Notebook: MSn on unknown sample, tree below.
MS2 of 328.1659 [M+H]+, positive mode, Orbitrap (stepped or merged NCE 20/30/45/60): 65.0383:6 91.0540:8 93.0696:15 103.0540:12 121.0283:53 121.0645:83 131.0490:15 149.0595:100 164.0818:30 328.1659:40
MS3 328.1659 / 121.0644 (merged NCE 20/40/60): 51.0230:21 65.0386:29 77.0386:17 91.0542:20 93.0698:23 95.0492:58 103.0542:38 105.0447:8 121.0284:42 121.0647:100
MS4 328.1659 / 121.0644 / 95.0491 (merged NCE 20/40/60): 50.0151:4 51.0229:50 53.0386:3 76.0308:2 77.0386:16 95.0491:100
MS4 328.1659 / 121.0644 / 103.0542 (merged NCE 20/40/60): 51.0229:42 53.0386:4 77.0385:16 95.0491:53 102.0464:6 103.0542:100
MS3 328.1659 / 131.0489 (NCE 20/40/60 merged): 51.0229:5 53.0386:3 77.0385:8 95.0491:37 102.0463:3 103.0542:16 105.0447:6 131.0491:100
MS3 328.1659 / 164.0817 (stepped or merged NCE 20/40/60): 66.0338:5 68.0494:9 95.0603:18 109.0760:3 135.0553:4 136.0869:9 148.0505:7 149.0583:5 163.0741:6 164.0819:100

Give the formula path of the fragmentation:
C18H22N3O3+, minus C10H13N3O2 gives C8H9O+, minus C2H2 gives C6H7O+
C18H22N3O3+, minus C10H13N3O2 gives C8H9O+, minus H2O gives C8H7+
C18H22N3O3+, minus C9H15N3O2 gives C9H7O+
C18H22N3O3+, minus C10H12O2 gives C8H10N3O+
Question: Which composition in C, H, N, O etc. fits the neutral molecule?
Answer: C18H21N3O3
Question: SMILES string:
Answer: CCOc1ccccc1C(=O)N1CCN(C)c2nc(OC)ccc21
